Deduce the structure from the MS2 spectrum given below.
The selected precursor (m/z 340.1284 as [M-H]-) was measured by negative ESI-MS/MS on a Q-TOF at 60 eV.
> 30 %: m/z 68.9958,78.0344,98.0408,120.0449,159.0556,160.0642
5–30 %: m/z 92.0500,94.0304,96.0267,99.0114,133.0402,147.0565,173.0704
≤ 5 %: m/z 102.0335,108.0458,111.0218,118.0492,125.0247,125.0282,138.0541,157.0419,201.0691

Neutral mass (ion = [M-H]-): 340.1284 + 1.0073 = 341.1357 Da.
Accurate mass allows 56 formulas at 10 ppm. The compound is C16H18F3N3O2 (+1.7 ppm, 8 rings plus double bonds).
Breaking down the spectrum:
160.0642 C9H8N2O-, loss of C7H9F3NO
159.0556 C9H7N2O-, loss of C7H10F3NO
120.0449 C7H6NO-, loss of C9H11F3N2O
98.0408 C5H5FN-, loss of C11H12F2N2O2
78.0344 C5H4N-, loss of C11H13F3N2O2
Cleavage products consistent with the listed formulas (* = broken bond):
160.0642 *Cc1c(C)[nH]c(=O)c(C#N)c1C
159.0556 *Cc1c(C)[nH]c(=O)c(C#N)c1C
120.0449 *c1c(C)[nH]c(=O)c(*)c1C
So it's C=CCN(CC(F)(F)F)C(=O)CCc1c(C)[nH]c(=O)c(C#N)c1C, which fits C16H18F3N3O2.
